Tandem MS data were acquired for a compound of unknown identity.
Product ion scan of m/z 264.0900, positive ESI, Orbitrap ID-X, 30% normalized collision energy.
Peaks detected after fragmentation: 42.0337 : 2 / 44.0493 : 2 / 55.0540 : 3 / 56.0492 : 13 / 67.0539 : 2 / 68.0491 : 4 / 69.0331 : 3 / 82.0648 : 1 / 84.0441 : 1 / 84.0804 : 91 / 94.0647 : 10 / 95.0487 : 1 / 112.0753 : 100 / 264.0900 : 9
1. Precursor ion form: [M+H]+
2. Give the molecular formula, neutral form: C13H14ClN3O
3. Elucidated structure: n1oc(C2CCNCC2)nc1-c1ccc(Cl)cc1
